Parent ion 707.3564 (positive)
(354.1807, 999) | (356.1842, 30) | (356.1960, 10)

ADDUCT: [2M+H]+
FORMULA: C20H23N3O3
INSTRUMENT: Bruker timsTOF Pro 2
COLLISION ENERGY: 40 eV
CCS: 263.1
